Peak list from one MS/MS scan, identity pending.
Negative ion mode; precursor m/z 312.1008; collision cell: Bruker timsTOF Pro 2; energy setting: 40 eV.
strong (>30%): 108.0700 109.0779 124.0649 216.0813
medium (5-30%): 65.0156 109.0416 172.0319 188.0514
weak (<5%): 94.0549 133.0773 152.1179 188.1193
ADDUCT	[M-H]-
FORMULA	C11H18F3N3O2S
SMILES	CCN(CCC(F)(F)F)S(=O)(=O)c1c[nH]c(C(C)C)n1
